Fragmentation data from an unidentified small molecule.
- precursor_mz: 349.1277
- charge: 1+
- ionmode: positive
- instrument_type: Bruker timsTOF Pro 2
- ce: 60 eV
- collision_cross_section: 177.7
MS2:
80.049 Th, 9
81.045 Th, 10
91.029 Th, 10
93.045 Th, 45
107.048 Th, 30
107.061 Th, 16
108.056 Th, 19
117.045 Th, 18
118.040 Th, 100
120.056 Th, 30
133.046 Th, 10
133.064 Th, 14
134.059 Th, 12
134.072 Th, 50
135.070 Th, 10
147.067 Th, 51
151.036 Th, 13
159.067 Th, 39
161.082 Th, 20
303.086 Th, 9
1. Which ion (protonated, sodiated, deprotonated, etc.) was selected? [M+H]+
2. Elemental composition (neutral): C17H15F3N4O
3. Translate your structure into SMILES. FC(F)(F)c1cccc(C2CN(c3ncnc4[nH]ccc34)CCO2)c1
